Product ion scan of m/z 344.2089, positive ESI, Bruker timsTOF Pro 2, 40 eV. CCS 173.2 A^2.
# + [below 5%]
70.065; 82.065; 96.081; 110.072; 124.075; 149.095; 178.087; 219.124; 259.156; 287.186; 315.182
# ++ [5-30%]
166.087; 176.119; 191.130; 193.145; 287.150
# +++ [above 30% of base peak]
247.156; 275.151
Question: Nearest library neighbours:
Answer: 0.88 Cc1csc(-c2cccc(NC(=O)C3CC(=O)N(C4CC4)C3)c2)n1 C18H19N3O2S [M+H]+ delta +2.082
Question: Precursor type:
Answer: [M+H]+
Question: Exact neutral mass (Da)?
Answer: 343.2008
Question: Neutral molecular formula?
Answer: C18H25N5O2
Question: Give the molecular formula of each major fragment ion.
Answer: 287.150 C15H19N4O2+, 275.151 C14H19N4O2+, 247.156 C13H19N4O+, 193.145 C10H17N4+, 191.130 C10H15N4+
Question: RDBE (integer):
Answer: 9
Question: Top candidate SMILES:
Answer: O=C(C1CC(=O)N(C2CC2)C1)N1CCC(c2nnc3n2CCC3)CC1
